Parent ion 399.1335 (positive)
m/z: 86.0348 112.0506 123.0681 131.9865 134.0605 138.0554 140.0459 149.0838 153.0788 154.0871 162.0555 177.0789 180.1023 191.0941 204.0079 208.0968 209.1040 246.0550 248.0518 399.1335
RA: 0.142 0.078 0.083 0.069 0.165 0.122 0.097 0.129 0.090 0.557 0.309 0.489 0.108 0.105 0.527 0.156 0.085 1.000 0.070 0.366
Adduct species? [M+H]+. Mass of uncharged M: 398.1260. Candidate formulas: C16H22N4O6S (+0.5 ppm), C13H20F2N4O8 (+3.3 ppm), C12H21F3N8S2 (-5.1 ppm); 168 CHNOPSFCl formulas within 10 ppm. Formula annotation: C16H22N4O6S. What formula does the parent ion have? C16H23N4O6S+. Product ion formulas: 208.0968 C11H14NO3+, 162.0555 C9H8NO2+, 154.0871 C8H12NO2+, 134.0605 C8H8NO+, 86.0348 C2H4N3O+. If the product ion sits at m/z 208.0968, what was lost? C5H9N3O3S. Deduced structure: CCCn1c(O)nnc1S(=O)(=O)C(C)C(=O)Nc1ccc(OC)c(OC)c1. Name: N-(3,4-dimethoxyphenyl)-2-[(5-hydroxy-4-propyl-4H-1,2,4-triazol-3-yl)sulfonyl]propanamide. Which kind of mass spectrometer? Bruker timsTOF Pro 2. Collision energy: 20/40/60 eV combined. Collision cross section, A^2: 193.6.
